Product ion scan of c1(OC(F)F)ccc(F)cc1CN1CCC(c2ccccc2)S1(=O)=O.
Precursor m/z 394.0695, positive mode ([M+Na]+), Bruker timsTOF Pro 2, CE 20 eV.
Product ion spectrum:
TALL [over 30%]: 394.0702 226.0455 | MEDIUM [5 to 30%]: 374.0628 | SHORT [up to 5%]: 203.0365 185.0809 206.0384
CCS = 179.3
